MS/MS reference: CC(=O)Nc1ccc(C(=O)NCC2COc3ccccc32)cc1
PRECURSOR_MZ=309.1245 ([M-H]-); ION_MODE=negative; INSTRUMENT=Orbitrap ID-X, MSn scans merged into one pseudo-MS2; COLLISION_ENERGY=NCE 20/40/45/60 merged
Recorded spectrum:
strong (>30%): 309.1243 [C18H17N2O3-] 189.0665 [C10H9N2O2-] 177.0666 [C9H9N2O2-] 159.0561 [C9H7N2O-] 147.0563 [C8H7N2O-] 134.0609 [C8H8NO-] 117.0458 [C7H5N2-] 92.0505 [C6H6N-]
medium (5-30%): 203.0818 [C11H11N2O2-] 135.0562 [C7H7N2O-] 133.0526 [C8H7NO-] 41.9983 [CNO-]
